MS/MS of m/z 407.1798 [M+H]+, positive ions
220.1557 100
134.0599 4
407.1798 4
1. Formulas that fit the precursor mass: C19H21F3N6O (-0.9 ppm), C13H29ClF2N6O2S (-1.0 ppm), C11H23ClF4N10 (-1.6 ppm), C16H30F3O6P (-1.7 ppm), C11H28F2N8O2S2 (-4.8 ppm); 68 CHNOPSFCl formulas within 5 ppm
2. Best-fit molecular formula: C19H21F3N6O
3. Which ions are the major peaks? 220.1557 C11H18N5+
4. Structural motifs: urea, benzene ring, piperazine, trifluoromethyl
5. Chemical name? 4-{3-METHYL-2H,3H-IMIDAZO[1,2-C]PYRIMIDIN-7-YL}-N-[4-(TRIFLUOROMETHYL)PHENYL]PIPERAZINE-1-CARBOXAMIDE
6. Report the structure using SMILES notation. CC1CN=C2C=C(N3CCN(C(=O)Nc4ccc(C(F)(F)F)cc4)CC3)N=CN21
7. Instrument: Orbitrap ID-X
8. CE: NCE 45%
